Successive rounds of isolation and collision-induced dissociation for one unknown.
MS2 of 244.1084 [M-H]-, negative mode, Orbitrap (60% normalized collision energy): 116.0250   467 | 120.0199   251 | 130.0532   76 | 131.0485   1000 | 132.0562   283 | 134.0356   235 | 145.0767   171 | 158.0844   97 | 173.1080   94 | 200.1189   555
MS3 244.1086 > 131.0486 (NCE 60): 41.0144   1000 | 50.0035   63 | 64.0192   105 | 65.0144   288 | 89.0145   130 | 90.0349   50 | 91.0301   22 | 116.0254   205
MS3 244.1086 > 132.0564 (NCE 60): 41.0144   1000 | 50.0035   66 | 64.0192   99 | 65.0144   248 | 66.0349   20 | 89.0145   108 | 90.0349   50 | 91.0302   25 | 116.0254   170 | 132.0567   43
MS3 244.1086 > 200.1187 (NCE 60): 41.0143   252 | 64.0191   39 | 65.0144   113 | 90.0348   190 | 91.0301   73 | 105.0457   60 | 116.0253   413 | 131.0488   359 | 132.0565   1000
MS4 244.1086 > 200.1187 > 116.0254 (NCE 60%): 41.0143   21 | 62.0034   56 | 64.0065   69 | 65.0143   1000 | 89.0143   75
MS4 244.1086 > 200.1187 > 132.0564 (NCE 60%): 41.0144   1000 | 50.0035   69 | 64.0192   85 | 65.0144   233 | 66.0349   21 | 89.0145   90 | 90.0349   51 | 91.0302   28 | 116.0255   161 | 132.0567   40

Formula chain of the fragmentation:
C13H14N3O2- -(C6H9O2)-> C7H5N3-
C13H14N3O2- -(C6H8O2)-> C7H6N3-
C13H14N3O2- -(CO2)-> C12H14N3- -(C6H12)-> C6H2N3-
C13H14N3O2- -(CO2)-> C12H14N3- -(C5H8)-> C7H6N3-
{"formula": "C13H15N3O2", "smiles": "Cc1cc(C(=O)O)c2cnn(C3CCCC3)c2n1"}
